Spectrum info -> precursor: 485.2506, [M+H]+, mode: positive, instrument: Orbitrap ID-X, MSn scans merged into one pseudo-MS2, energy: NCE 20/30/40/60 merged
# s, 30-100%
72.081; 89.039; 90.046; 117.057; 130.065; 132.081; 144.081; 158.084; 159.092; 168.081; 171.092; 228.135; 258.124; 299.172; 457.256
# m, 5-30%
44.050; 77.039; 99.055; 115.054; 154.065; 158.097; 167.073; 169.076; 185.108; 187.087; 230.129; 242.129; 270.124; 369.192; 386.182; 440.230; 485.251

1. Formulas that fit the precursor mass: C24H32N6O5 (-0.2 ppm), C30H30F2N4 (-1.1 ppm), C18H33N10O4P (+1.9 ppm), C22H45O5PS2 (-2.6 ppm); 97 CHNOPSFCl formulas within 5 ppm
2. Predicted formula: C24H32N6O5
3. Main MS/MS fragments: 132.081 C9H10N+; 117.057 C8H7N+; 72.081 C4H10N+
4. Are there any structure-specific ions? 159.092 = tryptophan immonium, 130.065 = indolylmethyl (quinolinium), 77.039 = phenyl, 72.081 = valine immonium
5. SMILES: CC1NC(=O)CNC(=O)C(C(C)C)NC(=O)C(C)NC(=O)C(Cc2c[nH]c3ccccc23)NC1=O
